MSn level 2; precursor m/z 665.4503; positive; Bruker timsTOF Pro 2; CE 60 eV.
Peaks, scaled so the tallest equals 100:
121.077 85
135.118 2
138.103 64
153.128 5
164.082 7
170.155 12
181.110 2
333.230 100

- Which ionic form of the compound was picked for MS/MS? [2M+H]+
- From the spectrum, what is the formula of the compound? C18H28N4O2
- Which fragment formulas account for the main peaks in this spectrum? 333.230 C18H29N4O2+; 138.103 C7H12N3+; 121.077 C7H9N2+
- Molecular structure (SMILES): O=C(NC1CCC2(CCOCC2)CC1)NC1CCc2[nH]ncc2C1
- Identified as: 1-{3-oxaspiro[5.5]undecan-9-yl}-3-(4,5,6,7-tetrahydro-1H-indazol-5-yl)urea
